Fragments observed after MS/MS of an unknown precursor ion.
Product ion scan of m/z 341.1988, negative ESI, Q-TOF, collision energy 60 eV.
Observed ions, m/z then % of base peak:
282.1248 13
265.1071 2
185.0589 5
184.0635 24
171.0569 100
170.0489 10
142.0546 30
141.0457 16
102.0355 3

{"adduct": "[M-H]-", "neutral_mass": "342.2056", "precursor_ion": "C19H25N4O2-", "fragments": "282.1248 C16H16N3O2-; 171.0569 C10H7N2O-; 170.0489 C10H6N2O-; 142.0546 C9H6N2-; 141.0457 C9H5N2-", "formula": "C19H26N4O2", "rdbe": "9", "groups": "amide, tertiary amine, pyridine", "smiles": "CCC(CC)(CNC(=O)c1ccc(-c2ccncc2)[nH]c1=O)N(C)C"}
